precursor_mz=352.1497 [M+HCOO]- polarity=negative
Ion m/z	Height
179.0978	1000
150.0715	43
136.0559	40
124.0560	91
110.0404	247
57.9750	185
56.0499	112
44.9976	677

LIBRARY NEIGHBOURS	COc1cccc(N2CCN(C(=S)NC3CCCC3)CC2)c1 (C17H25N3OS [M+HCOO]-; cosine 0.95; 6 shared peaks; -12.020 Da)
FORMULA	C16H22FN3S
SMILES	Fc1ccc(N2CCN(C(=S)NC3CCCC3)CC2)cc1
INSTRUMENT	Orbitrap ID-X
COLLISION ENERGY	60% (normalized)
